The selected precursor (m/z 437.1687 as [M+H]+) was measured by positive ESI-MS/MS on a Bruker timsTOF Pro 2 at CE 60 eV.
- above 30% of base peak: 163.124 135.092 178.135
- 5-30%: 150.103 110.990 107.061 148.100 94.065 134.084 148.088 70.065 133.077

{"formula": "C20H28N4O3S2", "groups": "amide; aniline nitrogen; sulfonamide; pyridine; piperidine; thiophene", "smiles": "s1ccc(S(=O)(=O)N2CCCCC2)c1C(=O)NCc1ccc(N(CC)CC)nc1"}
